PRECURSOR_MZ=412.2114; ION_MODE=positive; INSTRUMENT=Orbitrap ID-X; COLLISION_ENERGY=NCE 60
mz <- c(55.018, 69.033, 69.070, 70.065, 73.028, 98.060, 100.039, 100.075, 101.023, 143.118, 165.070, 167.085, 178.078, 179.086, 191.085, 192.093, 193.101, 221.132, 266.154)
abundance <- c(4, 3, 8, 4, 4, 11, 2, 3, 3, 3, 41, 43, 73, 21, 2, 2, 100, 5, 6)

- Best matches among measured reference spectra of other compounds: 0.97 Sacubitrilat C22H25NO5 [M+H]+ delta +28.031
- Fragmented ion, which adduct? [M+H]+
- Which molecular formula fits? C24H29NO5
- Identify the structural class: Benzene and substituted derivatives / Biphenyls and derivatives
- Candidate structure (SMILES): CCOC(=O)C(C)CC(Cc1ccc(-c2ccccc2)cc1)NC(=O)CCC(=O)O
- Name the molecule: Sacubitril
